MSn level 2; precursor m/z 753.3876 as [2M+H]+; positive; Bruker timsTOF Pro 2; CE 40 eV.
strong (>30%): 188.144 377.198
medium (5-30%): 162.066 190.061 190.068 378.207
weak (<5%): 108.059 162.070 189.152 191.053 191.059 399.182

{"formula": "C22H24N4O2", "fragments": "377.198 C22H25N4O2+; 190.061 C9H8N3O2+; 188.144 C13H18N+", "smiles": "Cc1[nH]c2ccnn2c(=O)c1CC(=O)N1c2ccccc2C2(C)CCCCC12"}
